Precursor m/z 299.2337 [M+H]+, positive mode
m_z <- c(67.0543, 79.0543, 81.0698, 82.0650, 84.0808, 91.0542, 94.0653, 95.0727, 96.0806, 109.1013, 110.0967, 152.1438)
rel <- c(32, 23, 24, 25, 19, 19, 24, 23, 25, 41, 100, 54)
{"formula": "C16H30N2O3", "groups": "amide; alcohol; tertiary amine; piperidine", "name": "2-{[(1-hydroxy-4-methylcyclohexyl)methyl](methyl)amino}-1-(4-hydroxypiperidin-1-yl)ethan-1-one", "smiles": "C1CC(O)(CN(C)CC(=O)N2CCC(O)CC2)CCC1C", "instrument": "Bruker timsTOF Pro 2", "collision_energy": "60 eV", "ccs": "176.7"}
